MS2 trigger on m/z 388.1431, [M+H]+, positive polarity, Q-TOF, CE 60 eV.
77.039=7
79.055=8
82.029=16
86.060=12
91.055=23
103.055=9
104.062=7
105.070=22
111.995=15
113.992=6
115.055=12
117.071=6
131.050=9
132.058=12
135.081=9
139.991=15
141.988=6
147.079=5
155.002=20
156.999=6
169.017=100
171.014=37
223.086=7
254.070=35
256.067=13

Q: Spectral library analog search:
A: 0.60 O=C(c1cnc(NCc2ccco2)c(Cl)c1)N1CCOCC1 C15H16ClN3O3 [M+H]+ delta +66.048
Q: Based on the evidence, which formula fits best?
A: C20H22ClN3O3
Q: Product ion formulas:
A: 254.070 C11H13ClN3O2+; 169.017 C7H6ClN2O+; 155.002 C6H4ClN2O+; 139.991 C6H3ClNO+; 111.995 C5H3ClN+; 105.070 C8H9+; 91.055 C7H7+; 82.029 C4H4NO+
Q: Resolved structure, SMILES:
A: COc1cccc2c1CCN(c1ncc(C(=O)N3CCOCC3)cc1Cl)C2
Q: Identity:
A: 2-[3-chloro-5-(morpholine-4-carbonyl)pyridin-2-yl]-5-methoxy-1,2,3,4-tetrahydroisoquinoline
